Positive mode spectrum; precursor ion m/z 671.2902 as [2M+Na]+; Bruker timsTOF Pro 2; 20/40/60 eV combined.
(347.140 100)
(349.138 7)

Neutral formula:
C16H24N2O3S
